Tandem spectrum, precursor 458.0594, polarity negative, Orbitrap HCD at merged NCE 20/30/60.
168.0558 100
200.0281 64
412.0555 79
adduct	[M+HCOO]-
formula	C18H15N5O3S2
fragments	412.0555 C18H14N5O3S2-
smiles	NS(=O)(=O)c1ccc(NC(=O)CSc2nnc3ccc4ccccc4n23)cc1
